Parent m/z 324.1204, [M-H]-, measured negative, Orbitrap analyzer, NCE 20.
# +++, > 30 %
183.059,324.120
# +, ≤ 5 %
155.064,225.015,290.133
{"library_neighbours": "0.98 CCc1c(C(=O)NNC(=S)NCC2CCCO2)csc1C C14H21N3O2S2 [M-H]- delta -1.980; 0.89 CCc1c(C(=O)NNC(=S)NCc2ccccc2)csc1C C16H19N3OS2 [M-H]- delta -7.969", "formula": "C15H23N3OS2", "groups": "amide, thiophene", "smiles": "CCc1c(C(=O)NNC(=S)NC2CCCCC2)csc1C"}
